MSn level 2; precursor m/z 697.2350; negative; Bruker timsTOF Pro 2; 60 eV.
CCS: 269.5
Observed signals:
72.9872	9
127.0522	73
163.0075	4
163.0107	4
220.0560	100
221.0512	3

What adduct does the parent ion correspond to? [2M-H]-. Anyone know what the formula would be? C15H19N5O3S. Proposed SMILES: CCNC(=O)CNC(=O)Nc1nnc(Cc2cccc(OC)c2)s1.
